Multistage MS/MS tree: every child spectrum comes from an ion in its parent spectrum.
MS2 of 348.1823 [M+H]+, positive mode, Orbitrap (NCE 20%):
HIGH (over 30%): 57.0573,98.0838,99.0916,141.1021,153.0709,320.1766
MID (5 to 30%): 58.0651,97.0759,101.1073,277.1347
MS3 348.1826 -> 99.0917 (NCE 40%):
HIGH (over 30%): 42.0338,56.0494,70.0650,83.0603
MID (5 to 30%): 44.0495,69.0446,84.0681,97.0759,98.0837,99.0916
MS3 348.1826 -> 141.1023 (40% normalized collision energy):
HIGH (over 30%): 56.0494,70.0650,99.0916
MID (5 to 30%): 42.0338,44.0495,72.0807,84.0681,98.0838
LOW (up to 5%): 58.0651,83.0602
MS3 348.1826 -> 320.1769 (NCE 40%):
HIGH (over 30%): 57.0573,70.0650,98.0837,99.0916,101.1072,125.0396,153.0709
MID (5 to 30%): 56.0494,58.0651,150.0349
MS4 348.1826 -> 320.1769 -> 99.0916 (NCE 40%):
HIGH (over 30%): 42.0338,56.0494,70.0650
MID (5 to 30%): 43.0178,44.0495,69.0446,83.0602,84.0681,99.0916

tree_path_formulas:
C17H23FN5O2+ -(C12H12FN3O2)-> C5H11N2+
C17H23FN5O2+ -(C10H10FN3O)-> C7H13N2O+
C17H23FN5O2+ -(N2)-> C17H23FN3O2+ -(C12H12FNO2)-> C5H11N2+
formula	C17H22FN5O2
smiles	CCOc1ccc(-c2cn(CC(=O)N3CCN(C)CC3)nn2)cc1F
